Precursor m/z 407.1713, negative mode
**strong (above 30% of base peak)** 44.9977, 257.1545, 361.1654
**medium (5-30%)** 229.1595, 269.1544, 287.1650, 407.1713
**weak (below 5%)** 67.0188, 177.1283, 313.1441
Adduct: [M+HCOO]-
Candidate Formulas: C20H26O6 (+0.4 ppm), C11H28F2N6OS2 (-0.9 ppm), C16H30F4S2 (+1.6 ppm), C15H29F3O4S (-2.1 ppm), C15H27ClN4O4 (+2.8 ppm); 34 CHNOPSFCl formulas within 5 ppm
Formula: C20H26O6
Fragments: 361.1654 C20H25O6-; 257.1545 C17H21O2-; 44.9977 CHO2-
Neutral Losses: CH2O2 (formic acid from the adduct) to 361.1654
Class: Lipids and lipid-like molecules / Prenol lipids
Np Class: Terpenoids > Diterpenoids > Secokaurane diterpenoids
Smiles: C=C1C(=O)C23CC1CC(O)C2C12COC(O)C1C(C)(C)CCC2OC3=O
Name: Nodosin
Reported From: Isodon sculponeatus, Isodon japonicus, Isodon nervosus, Isodon longitubus and 8 more
Instrument: Orbitrap ID-X, MSn scans merged into one pseudo-MS2
Collision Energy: stepped or merged NCE 20/30/40/60
